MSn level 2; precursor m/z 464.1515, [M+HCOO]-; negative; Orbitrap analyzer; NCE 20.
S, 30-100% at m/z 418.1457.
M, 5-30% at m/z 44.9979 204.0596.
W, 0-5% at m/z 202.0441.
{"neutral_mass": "419.1528", "formula": "C21H21N7OS", "precursor_ion": "C22H22N7O3S-", "rdbe": "15", "smiles": "O=C(NCc1cccc(Cn2cncn2)c1)C1CCCN1c1ncnc2sccc12"}
